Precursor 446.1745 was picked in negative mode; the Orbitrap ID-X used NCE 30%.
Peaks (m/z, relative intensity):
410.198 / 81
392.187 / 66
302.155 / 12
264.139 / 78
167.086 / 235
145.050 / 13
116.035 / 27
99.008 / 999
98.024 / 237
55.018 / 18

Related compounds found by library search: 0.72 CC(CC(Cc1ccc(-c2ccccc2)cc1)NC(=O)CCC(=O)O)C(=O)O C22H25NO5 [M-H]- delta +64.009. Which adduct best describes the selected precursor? [M+Cl]-. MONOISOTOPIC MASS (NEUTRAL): 411.2046. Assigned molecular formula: C24H29NO5. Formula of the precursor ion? C24H29ClNO5-. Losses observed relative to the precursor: ClH (hydrogen chloride) to 410.198. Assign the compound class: Benzene and substituted derivatives / Biphenyls and derivatives. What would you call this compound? Sacubitril. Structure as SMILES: c1(-c2ccccc2)ccc(CC(CC(C)C(=O)OCC)NC(=O)CCC(=O)O)cc1.
